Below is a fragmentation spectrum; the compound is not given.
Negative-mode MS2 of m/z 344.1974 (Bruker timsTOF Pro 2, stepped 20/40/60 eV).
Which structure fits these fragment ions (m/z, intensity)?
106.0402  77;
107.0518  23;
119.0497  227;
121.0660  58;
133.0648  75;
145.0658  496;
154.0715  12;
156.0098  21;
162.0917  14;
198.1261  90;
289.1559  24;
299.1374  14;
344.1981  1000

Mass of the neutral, [M-H]- basis: 344.1974 + 1.0073 = 345.2047 Da
Formula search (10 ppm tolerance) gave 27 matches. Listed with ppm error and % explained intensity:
C13H28N7O2P +1.4 ppm, 98%
C19H27N3O3 -1.6 ppm, 99%
C12H24FN9O2 +2.8 ppm, 98%
C12H27N9OS -3.6 ppm, 100%
Coverage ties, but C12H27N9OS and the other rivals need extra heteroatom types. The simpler C19H27N3O3 is right (-1.6 ppm; RDBE 8).
Identify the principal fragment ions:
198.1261 C9H16N3O2-, loss of C10H10O
145.0658 C10H9O-, loss of C9H17N3O2
133.0648 C9H9O-, loss of C10H17N3O2
121.0660 C8H9O-, loss of C11H17N3O2
119.0497 C8H7O-, loss of C11H19N3O2
Identified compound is N4-[1-(2,3-dihydro-1-benzofuran-3-yl)ethyl]-N1,N1-dimethylpiperidine-1,4-dicarboxamide; C19H27N3O3; CC(NC(=O)C1CCN(C(=O)N(C)C)CC1)C1COc2ccccc21
Note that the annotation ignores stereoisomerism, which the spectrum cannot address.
